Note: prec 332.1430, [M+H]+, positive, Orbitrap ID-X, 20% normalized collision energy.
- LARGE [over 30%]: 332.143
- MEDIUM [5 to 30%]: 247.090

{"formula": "C17H21N3O2S", "groups": "amide, benzene ring, morpholine, thiazole", "smiles": "C(C)c1cccc2sc(N3CCOC(C(=O)NC4CC4)C3)nc12"}
